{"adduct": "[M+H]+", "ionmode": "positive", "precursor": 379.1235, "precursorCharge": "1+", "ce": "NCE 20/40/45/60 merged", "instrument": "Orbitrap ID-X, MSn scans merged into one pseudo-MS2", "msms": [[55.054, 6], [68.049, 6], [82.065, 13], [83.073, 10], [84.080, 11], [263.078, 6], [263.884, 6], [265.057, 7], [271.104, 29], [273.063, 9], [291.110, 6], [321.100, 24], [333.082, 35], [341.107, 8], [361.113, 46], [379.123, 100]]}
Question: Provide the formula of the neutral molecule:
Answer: C17H16F6N2O
Question: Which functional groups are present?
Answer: alcohol; secondary amine; benzene ring; pyridine; piperidine; trifluoromethyl
Question: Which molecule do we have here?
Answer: mefloquine
Question: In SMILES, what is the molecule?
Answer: OC(c1cc(C(F)(F)F)nc2c(C(F)(F)F)cccc12)C1CCCCN1
